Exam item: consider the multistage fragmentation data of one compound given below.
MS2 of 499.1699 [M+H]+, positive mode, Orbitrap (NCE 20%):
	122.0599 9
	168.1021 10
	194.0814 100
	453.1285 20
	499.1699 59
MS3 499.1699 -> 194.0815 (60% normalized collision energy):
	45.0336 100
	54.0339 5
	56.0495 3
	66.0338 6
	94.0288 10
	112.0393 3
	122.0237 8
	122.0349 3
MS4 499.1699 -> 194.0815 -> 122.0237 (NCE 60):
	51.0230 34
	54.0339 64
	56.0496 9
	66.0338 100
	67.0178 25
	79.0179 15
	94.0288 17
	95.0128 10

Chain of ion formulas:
C24H22F3N6O3+ -(C14H10F3N5)-> C10H12NO3+ -(C4H8O)-> C6H4NO2+
formula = C24H21F3N6O3
smiles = CCOCCn1cc(C(=O)Nc2ccc(-n3nc(-c4cccnc4)cc3C(F)(F)F)cn2)ccc1=O
